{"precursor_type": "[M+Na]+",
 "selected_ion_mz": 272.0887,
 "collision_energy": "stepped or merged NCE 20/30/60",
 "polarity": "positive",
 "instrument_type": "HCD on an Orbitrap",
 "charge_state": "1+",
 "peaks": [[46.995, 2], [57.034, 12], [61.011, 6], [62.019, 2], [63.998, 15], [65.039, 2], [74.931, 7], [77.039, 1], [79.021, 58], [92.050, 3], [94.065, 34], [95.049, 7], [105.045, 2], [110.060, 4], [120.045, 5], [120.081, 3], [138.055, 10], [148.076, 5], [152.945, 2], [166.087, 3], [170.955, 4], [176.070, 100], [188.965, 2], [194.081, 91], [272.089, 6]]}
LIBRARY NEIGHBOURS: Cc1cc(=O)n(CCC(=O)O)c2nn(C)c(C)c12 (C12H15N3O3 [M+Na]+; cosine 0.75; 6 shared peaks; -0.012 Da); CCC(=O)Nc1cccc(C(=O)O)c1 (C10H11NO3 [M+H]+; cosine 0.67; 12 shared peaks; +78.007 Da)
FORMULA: C13H15NO4
PRECURSOR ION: C13H15NNaO4+
FRAGMENTS: 194.081 C10H12NO3+, 176.070 C10H10NO2+, 148.076 C9H10NO+, 120.045 C7H6NO+, 94.065 C6H8N+, 57.034 C3H5O+
SMILES: COc1ccc(C)cc1N1CC(C(=O)O)CC1=O
